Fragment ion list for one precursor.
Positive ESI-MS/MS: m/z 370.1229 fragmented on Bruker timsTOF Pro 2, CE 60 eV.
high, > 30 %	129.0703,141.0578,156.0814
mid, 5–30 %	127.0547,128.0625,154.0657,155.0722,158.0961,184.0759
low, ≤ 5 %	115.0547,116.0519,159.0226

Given [M+H]+, one obtains M = 370.1229 - 1.0073 = 369.1156 Da.
Accurate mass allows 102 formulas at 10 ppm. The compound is C19H19N3O3S (+2.5 ppm, 12 rings plus double bonds).
Interpreting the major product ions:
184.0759 C12H10NO+, loss of C7H10N2O2S
158.0961 C11H12N+, loss of C8H8N2O3S
156.0814 C11H10N+, loss of C8H10N2O3S
154.0657 C11H8N+, loss of C8H12N2O3S
127.0547 C10H7+, loss of C9H13N3O3S
This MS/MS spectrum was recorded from CCOC(=O)c1sc(NC(=O)c2cc3cc(C)ccc3nc2C)nc1C, which has the formula C19H19N3O3S.
